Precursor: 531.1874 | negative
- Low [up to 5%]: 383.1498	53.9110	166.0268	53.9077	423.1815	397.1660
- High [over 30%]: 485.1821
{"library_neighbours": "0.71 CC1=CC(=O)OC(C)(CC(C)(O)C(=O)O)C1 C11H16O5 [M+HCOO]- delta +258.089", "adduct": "[M+HCOO]-", "candidate_formulas": "C26H30O9 (+0.4 ppm), C14H32FN10O2PS2 (+3.9 ppm), C29H28FN2O2P (+4.0 ppm); 160 CHNOPSFCl formulas within 5 ppm", "formula": "C26H30O9", "neutral_losses": "CH2O2 (formic acid from the adduct) to 485.1821", "class": "Lipids and lipid-like molecules > Steroids and steroid derivatives", "np_class": "Terpenoids; Triterpenoids; Limonoids", "smiles": "CC1(C)OC2CC(=O)OCC23C1C(=O)C(O)C1(C)C3CCC2(C)C(c3ccoc3)OC(=O)C3OC321", "name": "Rutaevin", "reported_from": "Tetradium glabrifolium, Tetradium ruticarpum, Fagaropsis glabra and others", "instrument": "Orbitrap ID-X", "collision_energy": "20% (normalized)"}
